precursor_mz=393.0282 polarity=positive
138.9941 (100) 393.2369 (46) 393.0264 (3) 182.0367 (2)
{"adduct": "[M+H]+", "formula": "C15H12ClF3N2O3S", "instrument": "Orbitrap ID-X", "collision_energy": "NCE 20%"}
